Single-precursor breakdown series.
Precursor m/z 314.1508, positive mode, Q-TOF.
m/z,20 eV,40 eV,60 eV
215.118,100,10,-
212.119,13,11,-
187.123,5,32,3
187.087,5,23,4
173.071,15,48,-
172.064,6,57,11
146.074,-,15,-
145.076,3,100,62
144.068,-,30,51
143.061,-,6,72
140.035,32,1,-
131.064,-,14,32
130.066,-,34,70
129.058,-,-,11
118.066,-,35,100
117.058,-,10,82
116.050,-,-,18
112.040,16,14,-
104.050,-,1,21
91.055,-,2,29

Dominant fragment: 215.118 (C13H15N2O+) at low energy, 118.066 (C8H8N+) at high energy.
1. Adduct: [M+H]+
2. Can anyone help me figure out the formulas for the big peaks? 215.118 C13H15N2O+, 187.123 C12H15N2+, 187.087 C11H11N2O+, 173.071 C10H9N2O+, 172.064 C10H8N2O+, 145.076 C9H9N2+, 144.068 C9H8N2+, 143.061 C9H7N2+
3. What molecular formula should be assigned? C17H19N3O3
4. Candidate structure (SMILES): CCCn1ccc2cc(NC(=O)COc3cc(C)on3)ccc21
